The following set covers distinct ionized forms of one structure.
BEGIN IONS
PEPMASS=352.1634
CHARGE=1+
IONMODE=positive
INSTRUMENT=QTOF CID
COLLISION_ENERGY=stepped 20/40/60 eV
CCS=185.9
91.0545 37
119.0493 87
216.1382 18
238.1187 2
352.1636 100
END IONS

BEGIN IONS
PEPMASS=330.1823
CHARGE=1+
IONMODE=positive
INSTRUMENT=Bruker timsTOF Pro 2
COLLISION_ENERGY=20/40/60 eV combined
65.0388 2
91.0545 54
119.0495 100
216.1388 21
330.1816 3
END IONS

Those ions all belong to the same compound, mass 329.1742 from 352.1634 as [M+Na]+, 329.1750 from 330.1823 as [M+H]+.
formula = C18H23N3O3
fragments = from the [M+Na]+ precursor, 216.1382 C14H18NO+; 119.0493 C8H7O+; 91.0545 C7H7+
name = 2-[5-(methoxymethyl)-1,2,4-oxadiazol-3-yl]-1-(3-methylbenzoyl)azepane
smiles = c1(C2CCCCCN2C(=O)c2cccc(C)c2)noc(COC)n1
